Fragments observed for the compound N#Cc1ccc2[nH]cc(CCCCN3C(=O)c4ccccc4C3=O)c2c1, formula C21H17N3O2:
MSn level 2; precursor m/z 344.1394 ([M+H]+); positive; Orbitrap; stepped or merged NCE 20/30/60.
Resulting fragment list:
155.0598: 100 | 197.1069: 91 | 344.1388: 89 | 119.0487: 73 | 326.1279: 42 | 91.0538: 41 | 160.0387: 34
